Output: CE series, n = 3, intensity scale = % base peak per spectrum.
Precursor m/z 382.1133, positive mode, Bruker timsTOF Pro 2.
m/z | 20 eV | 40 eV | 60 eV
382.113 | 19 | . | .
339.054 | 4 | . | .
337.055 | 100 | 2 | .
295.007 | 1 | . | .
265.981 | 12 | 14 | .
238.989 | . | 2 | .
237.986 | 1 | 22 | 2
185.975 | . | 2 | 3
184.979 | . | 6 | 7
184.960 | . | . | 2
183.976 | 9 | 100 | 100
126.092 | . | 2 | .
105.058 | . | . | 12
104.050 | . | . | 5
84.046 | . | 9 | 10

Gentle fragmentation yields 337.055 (C15H18BrN2O2+) as the main ion, while stronger fragmentation makes 183.976 (C7H7BrN+) the main ion.
What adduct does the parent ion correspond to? [M+H]+
Main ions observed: 337.055 C15H18BrN2O2+, 265.981 C11H9BrNO2+, 237.986 C10H9BrNO+, 183.976 C7H7BrN+, 105.058 C7H7N+, 84.046 C4H6NO+
Which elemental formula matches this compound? C17H24BrN3O2
Inferred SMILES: CC(C)N1CC(C(=O)Nc2ccc(CN(C)C)c(Br)c2)CC1=O
Proposed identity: N-{3-bromo-4-[(dimethylamino)methyl]phenyl}-5-oxo-1-(propan-2-yl)pyrrolidine-3-carboxamide
